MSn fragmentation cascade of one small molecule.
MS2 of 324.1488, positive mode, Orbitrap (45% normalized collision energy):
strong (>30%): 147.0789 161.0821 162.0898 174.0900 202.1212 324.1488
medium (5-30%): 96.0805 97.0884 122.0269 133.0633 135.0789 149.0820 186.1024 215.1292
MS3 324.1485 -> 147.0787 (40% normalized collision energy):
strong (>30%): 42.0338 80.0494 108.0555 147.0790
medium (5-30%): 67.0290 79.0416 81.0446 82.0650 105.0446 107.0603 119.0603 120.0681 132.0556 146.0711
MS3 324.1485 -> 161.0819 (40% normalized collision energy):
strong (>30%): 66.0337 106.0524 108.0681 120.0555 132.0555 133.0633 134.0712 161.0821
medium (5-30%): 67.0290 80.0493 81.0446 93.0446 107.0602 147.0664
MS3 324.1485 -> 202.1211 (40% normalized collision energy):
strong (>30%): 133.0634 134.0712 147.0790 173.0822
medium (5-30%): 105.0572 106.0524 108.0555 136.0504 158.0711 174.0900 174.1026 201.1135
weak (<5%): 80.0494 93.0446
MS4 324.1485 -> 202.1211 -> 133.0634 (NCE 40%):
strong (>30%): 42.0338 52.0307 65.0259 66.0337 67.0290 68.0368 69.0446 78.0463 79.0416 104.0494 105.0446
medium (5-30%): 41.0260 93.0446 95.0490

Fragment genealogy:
C14H22N5O2S+ -(C6H13NO2S)-> C8H9N4+
C14H22N5O2S+ -(C3H8NO2S)-> C11H14N4+ -(C4H7N)-> C7H7N3+
Q: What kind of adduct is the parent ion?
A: [M+H]+
Q: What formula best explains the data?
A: C14H21N5O2S
Q: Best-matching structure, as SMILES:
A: C1CC(N(C)S(C)(=O)=O)CN(c2cc(C)nc3ccnn23)C1
Q: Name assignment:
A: N-methyl-N-(1-{5-methylpyrazolo[1,5-a]pyrimidin-7-yl}piperidin-3-yl)methanesulfonamide
